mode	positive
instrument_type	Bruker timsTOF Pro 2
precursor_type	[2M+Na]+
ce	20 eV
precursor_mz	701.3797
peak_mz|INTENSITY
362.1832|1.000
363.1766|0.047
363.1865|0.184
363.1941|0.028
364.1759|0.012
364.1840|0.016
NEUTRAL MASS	339.1947
FORMULA	C20H25N3O2
FRAGMENTS	362.1832 C20H25N3NaO2+
